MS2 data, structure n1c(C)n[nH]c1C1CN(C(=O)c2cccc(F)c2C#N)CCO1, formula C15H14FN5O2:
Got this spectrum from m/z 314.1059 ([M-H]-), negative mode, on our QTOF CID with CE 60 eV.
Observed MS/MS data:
Abundant (> 30 %): m/z 96.0572; 120.0258
Less abundant (5–30 %): m/z 100.0189; 121.0515
Low abundance (≤ 5 %): m/z 95.0488; 108.0569; 110.0371; 122.0361; 134.0405; 149.0474; 158.0412
Collision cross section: 167.3
